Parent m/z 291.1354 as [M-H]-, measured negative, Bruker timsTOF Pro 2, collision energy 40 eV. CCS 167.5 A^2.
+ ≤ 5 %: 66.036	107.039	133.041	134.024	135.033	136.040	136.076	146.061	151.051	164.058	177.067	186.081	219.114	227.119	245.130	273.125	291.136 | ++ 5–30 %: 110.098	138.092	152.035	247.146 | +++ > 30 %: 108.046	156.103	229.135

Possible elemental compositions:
C15H20N2O4 (+1.3 ppm), C14H25ClO4 (-5.0 ppm), C10H20F4N2O3 (+5.7 ppm), C15H21ClN4 (-9.6 ppm); 23 CHNOPSFCl formulas within 10 ppm
Which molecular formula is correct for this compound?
C15H20N2O4
Looking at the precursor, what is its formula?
C15H19N2O4-
Assigned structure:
Cc1ccc(C(=O)N2CCCCC2CCC(=O)O)c(=O)[nH]1
Name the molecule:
3-[1-(6-methyl-2-oxo-1,2-dihydropyridine-3-carbonyl)piperidin-2-yl]propanoic acid
